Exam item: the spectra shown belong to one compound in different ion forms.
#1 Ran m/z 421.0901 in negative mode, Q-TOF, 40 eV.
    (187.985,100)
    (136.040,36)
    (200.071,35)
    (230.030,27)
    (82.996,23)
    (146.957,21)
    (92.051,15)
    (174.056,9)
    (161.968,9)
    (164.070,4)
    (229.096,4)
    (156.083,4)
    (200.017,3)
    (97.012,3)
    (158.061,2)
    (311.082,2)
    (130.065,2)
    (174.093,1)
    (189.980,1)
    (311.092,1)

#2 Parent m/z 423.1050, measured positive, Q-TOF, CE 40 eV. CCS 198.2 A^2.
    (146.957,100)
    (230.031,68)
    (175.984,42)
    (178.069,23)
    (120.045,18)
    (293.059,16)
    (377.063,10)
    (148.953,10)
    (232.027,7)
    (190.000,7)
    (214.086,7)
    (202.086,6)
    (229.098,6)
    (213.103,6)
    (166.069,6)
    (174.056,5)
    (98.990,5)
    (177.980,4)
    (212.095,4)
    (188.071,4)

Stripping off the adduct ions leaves 422.0974 from 421.0901 as [M-H]-; 422.0977 from 423.1050 as [M+H]+.
FORMULA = C19H22N2O5S2
FRAGMENTS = from the [M+H]+ precursor, 293.059 C13H13N2O4S+, 230.031 C9H12NO2S2+, 175.984 C5H6NO2S2+, 146.957 C4H3O2S2+, 120.045 C7H6NO+
SMILES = CCOC(=O)c1ccccc1NC(=O)C1CCCN(S(=O)(=O)c2cccs2)C1
NAME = ethyl 2-[1-(thiophene-2-sulfonyl)piperidine-3-amido]benzoate
